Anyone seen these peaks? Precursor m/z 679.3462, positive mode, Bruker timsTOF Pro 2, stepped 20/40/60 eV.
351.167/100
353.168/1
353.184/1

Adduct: [2M+Na]+
Neutral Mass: 328.1787
Formula: C19H24N2O3
Fragments: 351.167 C19H24N2NaO3+
